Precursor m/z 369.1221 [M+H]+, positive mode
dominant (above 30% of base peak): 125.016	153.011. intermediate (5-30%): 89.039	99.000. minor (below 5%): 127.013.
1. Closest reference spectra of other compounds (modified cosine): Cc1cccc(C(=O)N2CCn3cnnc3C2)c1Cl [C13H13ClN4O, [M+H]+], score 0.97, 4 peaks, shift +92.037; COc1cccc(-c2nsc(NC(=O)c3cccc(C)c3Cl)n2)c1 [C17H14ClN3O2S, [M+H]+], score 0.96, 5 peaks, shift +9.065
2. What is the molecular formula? C17H21ClN2O5
3. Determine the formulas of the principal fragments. 153.011 C8H6ClO+, 125.016 C7H6Cl+, 89.039 C7H5+
4. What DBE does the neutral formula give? 8
5. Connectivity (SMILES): CC(=O)N(CC(=O)O)CC1CN(C(=O)c2cccc(Cl)c2C)CCO1
6. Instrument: Bruker timsTOF Pro 2
7. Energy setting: 60 eV
8. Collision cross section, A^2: 182.2
